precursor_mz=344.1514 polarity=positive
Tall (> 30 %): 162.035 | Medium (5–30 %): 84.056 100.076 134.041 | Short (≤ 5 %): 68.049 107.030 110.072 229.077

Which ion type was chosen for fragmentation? [M+H]+
Mass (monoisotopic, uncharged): 343.1445
Formula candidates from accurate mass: C17H18FN5O2 (-1.0 ppm), C13H27Cl2N3O3 (+3.4 ppm), C17H27ClNO2P (-7.8 ppm); 47 CHNOPSFCl formulas within 10 ppm
Elemental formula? C17H18FN5O2
For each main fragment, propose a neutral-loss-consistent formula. 162.035 C9H5FNO+; 100.076 C5H10NO+; 84.056 C3H6N3+
Best-matching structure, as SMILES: COC1CC(c2nncn2C)N(C(=O)c2cc3c(F)cccc3[nH]2)C1
MS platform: Bruker timsTOF Pro 2
CE: 40 eV
Collision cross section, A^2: 184.8
